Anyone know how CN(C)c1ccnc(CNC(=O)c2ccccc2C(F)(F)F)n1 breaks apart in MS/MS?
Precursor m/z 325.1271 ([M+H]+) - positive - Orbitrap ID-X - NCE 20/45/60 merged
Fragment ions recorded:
[325.127, 999];
[173.021, 541];
[136.087, 343];
[145.026, 207];
[307.117, 134];
[287.111, 108];
[70.065, 99];
[44.049, 89];
[93.044, 71];
[82.065, 59];
[265.109, 34]
